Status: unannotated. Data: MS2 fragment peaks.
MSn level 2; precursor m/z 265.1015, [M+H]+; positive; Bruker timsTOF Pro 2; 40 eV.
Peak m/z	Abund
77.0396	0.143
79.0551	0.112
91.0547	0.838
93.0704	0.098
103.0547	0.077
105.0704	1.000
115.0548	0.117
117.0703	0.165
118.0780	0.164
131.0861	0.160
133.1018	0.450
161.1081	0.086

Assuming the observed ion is [M+H]+, M is 265.1015 - 1.0073 = 264.0942 Da.
24 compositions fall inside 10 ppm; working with C13H16N2O2S (+3.7 ppm; RDBE 7).
Diagnostic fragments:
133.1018 C10H13+, loss of C3H4N2O2S
131.0861 C10H11+, loss of C3H6N2O2S
118.0780 C9H10+, loss of C4H7N2O2S
117.0703 C9H9+, loss of C4H8N2O2S
77.0396 C6H5+, loss of C7H12N2O2S; phenyl
Structural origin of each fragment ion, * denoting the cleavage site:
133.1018 *c1ccc(C(C)(C)C)cc1
131.0861 *c1ccc(C(C)(C)C)cc1
77.0396 *c1ccc(*)cc1
The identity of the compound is c1cn(S(=O)(=O)c2ccc(C(C)(C)C)cc2)cn1, formula C13H16N2O2S.
